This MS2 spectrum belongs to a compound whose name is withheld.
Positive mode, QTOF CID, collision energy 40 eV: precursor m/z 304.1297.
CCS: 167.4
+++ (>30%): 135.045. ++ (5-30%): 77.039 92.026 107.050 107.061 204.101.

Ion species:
[M+H]+
Assigned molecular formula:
C15H17N3O4
Structure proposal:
COc1cccc(C(=O)NC2COCC2Oc2cn[nH]c2)c1
